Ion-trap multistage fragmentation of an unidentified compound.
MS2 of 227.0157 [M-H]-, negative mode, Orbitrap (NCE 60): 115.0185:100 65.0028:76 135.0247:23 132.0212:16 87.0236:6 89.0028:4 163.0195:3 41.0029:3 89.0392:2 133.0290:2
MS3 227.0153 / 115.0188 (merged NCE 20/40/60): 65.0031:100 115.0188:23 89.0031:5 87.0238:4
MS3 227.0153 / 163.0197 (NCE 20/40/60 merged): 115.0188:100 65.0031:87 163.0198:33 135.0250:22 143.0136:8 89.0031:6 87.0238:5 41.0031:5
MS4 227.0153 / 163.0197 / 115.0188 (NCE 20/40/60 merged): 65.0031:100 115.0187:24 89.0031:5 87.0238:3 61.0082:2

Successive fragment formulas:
C10H5F2O4-, minus C2H2F2O3 gives C8H3O-
C10H5F2O4-, minus CHFO2 gives C9H4FO2-, minus CHFO gives C8H3O-
Q: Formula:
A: C10H6F2O4
Q: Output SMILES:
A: O=C(O)c1cc2ccc(OC(F)F)cc2o1
Q: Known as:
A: 6-(difluoromethoxy)-1-benzofuran-2-carboxylic acid
